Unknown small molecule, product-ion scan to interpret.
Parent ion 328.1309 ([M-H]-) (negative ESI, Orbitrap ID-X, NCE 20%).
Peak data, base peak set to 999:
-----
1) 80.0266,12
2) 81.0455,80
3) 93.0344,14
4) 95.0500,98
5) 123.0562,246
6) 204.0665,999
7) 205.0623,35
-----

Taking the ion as [M-H]-, the neutral mass is 328.1309 + 1.0073 = 329.1382 Da.
My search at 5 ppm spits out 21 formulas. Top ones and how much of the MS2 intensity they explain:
C10H19N9O2S -0.2 ppm, 100%
C14H20FN3O5 -1.6 ppm, 100%
C17H19N3O4 +1.9 ppm, 100%
C12H20ClN7O2 +4.5 ppm, 100%
Tied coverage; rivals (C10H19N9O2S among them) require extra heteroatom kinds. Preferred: C17H19N3O4, +1.9 ppm, RDBE 10.
Diagnostic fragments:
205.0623 C10H9N2O3-, loss of C7H9NO
204.0665 C11H10NO3-, loss of C6H8N2O
123.0562 C6H7N2O-, loss of C11H11NO3
95.0500 C6H7O-, loss of C11H11N3O3
81.0455 C4H5N2-, loss of C13H13NO4
Q: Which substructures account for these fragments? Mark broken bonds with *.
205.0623 *C(=O)CCC(=O)NN=Cc1ccc(C)o1
204.0665 *C(=O)CCC(=O)Nc1ccc(OC)cc1
123.0562 *NN=Cc1ccc(C)o1
95.0500 *Oc1ccc(*)cc1
Answer: C17H19N3O4, COc1ccc(NC(=O)CCC(=O)NN=Cc2ccc(C)o2)cc1
